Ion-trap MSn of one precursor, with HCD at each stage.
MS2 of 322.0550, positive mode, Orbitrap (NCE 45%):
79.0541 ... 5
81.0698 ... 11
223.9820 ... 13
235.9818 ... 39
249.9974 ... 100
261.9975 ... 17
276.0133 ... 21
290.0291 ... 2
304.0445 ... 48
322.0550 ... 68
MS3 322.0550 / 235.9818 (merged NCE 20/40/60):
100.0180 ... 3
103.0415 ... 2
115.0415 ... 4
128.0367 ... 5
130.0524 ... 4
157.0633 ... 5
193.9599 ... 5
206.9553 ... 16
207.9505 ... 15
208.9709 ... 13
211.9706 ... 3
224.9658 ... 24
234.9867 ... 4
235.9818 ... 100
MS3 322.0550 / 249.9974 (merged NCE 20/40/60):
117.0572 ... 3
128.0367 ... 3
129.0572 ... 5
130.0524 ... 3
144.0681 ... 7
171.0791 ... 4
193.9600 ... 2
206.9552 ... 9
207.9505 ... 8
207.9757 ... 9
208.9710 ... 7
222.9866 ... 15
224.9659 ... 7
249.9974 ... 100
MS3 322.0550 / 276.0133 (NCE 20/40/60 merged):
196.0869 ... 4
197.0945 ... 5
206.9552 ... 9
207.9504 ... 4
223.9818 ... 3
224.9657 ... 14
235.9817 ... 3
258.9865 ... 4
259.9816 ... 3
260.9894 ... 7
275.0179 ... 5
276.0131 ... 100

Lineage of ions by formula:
C14H17BrN3O+, minus C5H10O gives C9H7BrN3+
C14H17BrN3O+, minus C4H8O gives C10H9BrN3+
C14H17BrN3O+, minus C2H6O gives C12H11BrN3+
ADDUCT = [M+H]+
FORMULA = C14H16BrN3O
SMILES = OCC1CCCN(c2ncc3cc(Br)ccc3n2)C1
